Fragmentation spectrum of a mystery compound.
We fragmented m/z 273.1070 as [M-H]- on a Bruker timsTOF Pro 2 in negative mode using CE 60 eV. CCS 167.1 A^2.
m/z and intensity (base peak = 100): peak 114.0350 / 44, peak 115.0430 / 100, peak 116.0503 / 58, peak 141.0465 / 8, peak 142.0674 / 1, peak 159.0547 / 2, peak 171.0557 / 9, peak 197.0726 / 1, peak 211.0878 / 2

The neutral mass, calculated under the [M-H]- assumption, is 273.1070 + 1.0073 = 274.1143 Da.
Note: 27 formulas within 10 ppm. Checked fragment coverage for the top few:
C15H18N2OS +1.1 ppm, 100%
C8H15FN8S +6.7 ppm, 100%
C7H14F4N6O -8.2 ppm, 96%
C15H15FN2O2 +9.2 ppm, 100%
The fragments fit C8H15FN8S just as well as C15H18N2OS, but the true formula is C15H18N2OS (+1.1 ppm, RDBE 8).
Sub-formulas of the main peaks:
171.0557 C10H7N2O-, loss of C5H10S
141.0465 C9H5N2-, loss of C6H12OS
116.0503 C8H6N-, loss of C7H11NOS
115.0430 C8H5N-, loss of C7H12NOS
114.0350 C8H4N-, loss of C7H13NOS
Which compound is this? 6-(2,3-dimethylthiomorpholine-4-carbonyl)-1H-indole, C15H18N2OS, SMILES CC1SCCN(C(=O)c2ccc3cc[nH]c3c2)C1C.
